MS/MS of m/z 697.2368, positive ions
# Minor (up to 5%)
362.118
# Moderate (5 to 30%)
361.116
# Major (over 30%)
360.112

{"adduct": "[2M+Na]+", "neutral_mass": "337.1227", "formula": "C19H16FN3O2", "fragments": "360.112 C19H16FN3NaO2+", "instrument": "Bruker timsTOF Pro 2", "collision_energy": "20 eV", "ccs": "269.6"}
